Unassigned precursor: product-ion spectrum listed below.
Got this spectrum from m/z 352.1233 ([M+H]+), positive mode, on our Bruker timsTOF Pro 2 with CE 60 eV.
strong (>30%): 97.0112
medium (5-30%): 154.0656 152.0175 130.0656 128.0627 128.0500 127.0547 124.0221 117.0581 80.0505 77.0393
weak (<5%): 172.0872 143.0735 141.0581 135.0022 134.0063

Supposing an [M+H]+ ion, M works out to 352.1233 - 1.0073 = 351.1160 Da.
79 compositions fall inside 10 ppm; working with C18H17N5OS (+1.8 ppm; RDBE 13).
Sub-formulas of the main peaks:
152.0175 C7H6NOS+, loss of C11H12N4
135.0022 C6H3N2S+, loss of C12H15N3O
134.0063 C7H4NS+, loss of C11H14N4O
124.0221 C6H6NS+, loss of C12H12N4O
77.0393 C6H5+, loss of C12H13N5OS; phenyl
Substructures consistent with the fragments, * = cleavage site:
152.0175 *C(=O)c1scnc1C1CC1
124.0221 *c1scnc1C1CC1
77.0393 *c1ccccc1
Solution: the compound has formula C18H17N5OS and SMILES O=C(c1scnc1C1CC1)N1CCc2c(nnn2-c2ccccc2)C1.
